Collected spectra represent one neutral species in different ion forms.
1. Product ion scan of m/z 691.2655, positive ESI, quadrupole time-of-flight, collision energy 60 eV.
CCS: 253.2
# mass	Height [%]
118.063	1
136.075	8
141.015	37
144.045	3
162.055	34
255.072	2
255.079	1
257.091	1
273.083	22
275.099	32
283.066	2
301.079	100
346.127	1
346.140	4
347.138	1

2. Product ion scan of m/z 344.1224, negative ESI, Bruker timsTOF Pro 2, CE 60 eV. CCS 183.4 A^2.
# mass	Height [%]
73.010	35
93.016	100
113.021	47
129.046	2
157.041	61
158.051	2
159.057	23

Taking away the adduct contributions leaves 345.1291 from 691.2655 as [2M+H]+, 345.1297 from 344.1224 as [M-H]-.
Candidate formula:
C18H17F2N3O2
Fragment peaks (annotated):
from the [M-H]- precursor, 157.041 C9H5N2O-, 113.021 C6H3F2-
Structure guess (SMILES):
CCNC(=O)N1CCc2ccc(NC(=O)c3cccc(F)c3F)cc21
